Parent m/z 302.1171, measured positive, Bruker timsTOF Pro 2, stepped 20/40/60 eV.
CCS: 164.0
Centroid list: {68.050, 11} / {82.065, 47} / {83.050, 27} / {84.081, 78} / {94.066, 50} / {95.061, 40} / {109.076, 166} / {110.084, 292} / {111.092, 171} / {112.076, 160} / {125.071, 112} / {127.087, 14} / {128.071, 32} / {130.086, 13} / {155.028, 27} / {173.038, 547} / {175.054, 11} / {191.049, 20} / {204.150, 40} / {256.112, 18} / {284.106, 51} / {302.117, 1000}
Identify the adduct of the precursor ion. [M+H]+. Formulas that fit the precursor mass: C12H19N3O4S (+0.7 ppm), C14H21Cl2N3 (-4.7 ppm), C10H18F3N3O2S (+8.8 ppm); 43 CHNOPSFCl formulas within 10 ppm. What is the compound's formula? C12H19N3O4S. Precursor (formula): C12H20N3O4S+. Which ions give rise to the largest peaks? 284.106 C12H18N3O3S+; 173.038 C6H9N2O2S+; 112.076 C6H10NO+; 111.092 C6H11N2+; 110.084 C6H10N2+; 109.076 C6H9N2+; 94.066 C6H8N+; 84.081 C5H10N+. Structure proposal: Cc1nn(C)c(C)c1S(=O)(=O)N1CC(C)C(C(=O)O)C1.
